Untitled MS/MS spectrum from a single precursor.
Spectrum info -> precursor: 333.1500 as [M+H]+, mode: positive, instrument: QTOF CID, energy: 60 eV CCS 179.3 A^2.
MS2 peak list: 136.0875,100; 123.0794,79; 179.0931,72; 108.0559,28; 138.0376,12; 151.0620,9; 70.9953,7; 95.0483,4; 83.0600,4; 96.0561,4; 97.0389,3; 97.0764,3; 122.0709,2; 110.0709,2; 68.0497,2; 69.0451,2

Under [M+H]+, neutral M equals 333.1500 - 1.0073 = 332.1427 Da.
Taking C15H20N6OS from the 54 candidates at 10 ppm (+2.4 ppm error, RDBE 9).
Explaining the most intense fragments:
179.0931 C8H11N4O+, loss of C7H10N2S
151.0620 C6H7N4O+, loss of C9H14N2S
138.0376 C7H8NS+, loss of C8H13N5O
136.0875 C7H10N3+, loss of C8H11N3OS
108.0559 C5H6N3+, loss of C10H15N3OS
97.0389 C4H5N2O+, loss of C11H16N4S
96.0561 C4H6N3+, loss of C11H15N3OS
83.0600 C4H7N2+, loss of C11H14N4OS
Structural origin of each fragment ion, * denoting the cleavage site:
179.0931 *C(=O)NCCc1nnc2n1CCC2
138.0376 *Cc1csc(C2CC2)n1
136.0875 *CCc1nnc2n1CCC2
108.0559 *c1nnc2n1CCC2
Result: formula C15H20N6OS, SMILES O=C(NCCc1nnc2n1CCC2)NCc1csc(C2CC2)n1
